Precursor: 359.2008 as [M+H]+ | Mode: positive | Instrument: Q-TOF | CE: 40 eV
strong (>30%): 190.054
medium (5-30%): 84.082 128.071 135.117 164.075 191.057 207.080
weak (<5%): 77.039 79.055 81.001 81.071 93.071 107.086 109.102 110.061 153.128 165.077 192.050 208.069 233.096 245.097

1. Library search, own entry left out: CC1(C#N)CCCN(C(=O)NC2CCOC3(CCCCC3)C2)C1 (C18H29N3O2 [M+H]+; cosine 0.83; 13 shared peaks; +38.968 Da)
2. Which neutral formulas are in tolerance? C18H26N6S (-1.2 ppm), C17H30N2O4S (+2.5 ppm), C16H32ClFO5 (+3.6 ppm), C10H25ClF2N10 (+4.2 ppm); 54 CHNOPSFCl formulas within 10 ppm
3. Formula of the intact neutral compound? C17H30N2O4S
4. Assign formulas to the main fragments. 190.054 C7H12NO3S+; 164.075 C6H14NO2S+; 135.117 C10H15+; 128.071 C6H10NO2+; 107.086 C8H11+; 93.071 C7H9+; 84.082 C5H10N+
5. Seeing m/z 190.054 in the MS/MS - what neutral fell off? C10H19NO
6. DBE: 4
7. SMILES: CS(=O)(=O)C1CCCN(C(=O)NC2CCOC3(CCCCC3)C2)C1
8. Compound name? 3-methanesulfonyl-N-{1-oxaspiro[5.5]undecan-4-yl}piperidine-1-carboxamide
